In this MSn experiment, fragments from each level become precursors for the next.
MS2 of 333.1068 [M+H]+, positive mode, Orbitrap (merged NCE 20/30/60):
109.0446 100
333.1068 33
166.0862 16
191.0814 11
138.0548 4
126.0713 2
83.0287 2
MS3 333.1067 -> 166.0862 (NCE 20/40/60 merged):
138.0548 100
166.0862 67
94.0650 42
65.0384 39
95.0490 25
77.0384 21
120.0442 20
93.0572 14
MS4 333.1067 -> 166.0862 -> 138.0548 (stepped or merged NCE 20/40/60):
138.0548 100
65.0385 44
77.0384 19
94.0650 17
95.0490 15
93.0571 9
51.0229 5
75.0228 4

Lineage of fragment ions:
C17H18FN2O2S+ -(C8H6FNS)-> C9H12NO2+ -(C2H4)-> C7H8NO2+
FORMULA	C17H17FN2O2S
SMILES	CCOC(=O)c1ccc(NC(=S)NCc2ccc(F)cc2)cc1
